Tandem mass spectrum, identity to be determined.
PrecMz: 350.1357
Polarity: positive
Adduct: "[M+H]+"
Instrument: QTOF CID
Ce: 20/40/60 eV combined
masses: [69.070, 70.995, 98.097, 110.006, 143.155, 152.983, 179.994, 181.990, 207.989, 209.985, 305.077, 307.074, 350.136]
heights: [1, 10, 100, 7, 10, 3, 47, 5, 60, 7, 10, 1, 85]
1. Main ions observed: 305.077 C15H17N2OS2+, 207.989 C9H6NOS2+, 179.994 C8H6NS2+, 143.155 C8H19N2+, 98.097 C6H12N+
2. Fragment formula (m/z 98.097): C6H12N+
3. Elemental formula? C17H23N3OS2
4. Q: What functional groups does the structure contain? amide; tertiary amine; piperidine; thiophene; thiazole
5. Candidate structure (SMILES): C1CN(C(=O)Cc2csc(-c3cccs3)n2)CCC1CN(C)C
6. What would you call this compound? 1-{4-[(dimethylamino)methyl]piperidin-1-yl}-2-[2-(thiophen-2-yl)-1,3-thiazol-4-yl]ethan-1-one
